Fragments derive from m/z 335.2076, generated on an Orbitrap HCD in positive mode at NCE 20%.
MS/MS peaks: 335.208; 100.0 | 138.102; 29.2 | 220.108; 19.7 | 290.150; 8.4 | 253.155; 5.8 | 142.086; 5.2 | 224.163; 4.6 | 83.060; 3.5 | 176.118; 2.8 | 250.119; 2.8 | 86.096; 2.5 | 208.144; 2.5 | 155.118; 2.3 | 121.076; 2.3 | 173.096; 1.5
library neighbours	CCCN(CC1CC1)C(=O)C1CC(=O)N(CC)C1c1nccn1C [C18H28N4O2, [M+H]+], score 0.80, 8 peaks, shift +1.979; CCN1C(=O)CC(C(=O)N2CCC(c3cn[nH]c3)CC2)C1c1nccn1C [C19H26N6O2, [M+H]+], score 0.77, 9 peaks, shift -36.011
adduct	[M+H]+
neutral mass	334.2005
formula	C17H26N4O3
fragments	290.150 C15H20N3O3+; 253.155 C13H21N2O3+; 220.108 C11H14N3O2+; 142.086 C7H12NO2+; 138.102 C7H12N3+; 83.060 C4H7N2+
groups	amide, lactam, morpholine, imidazole
smiles	CCN1C(=O)CC(C(=O)N2CCOC(C)(C)C2)C1c1nccn1C
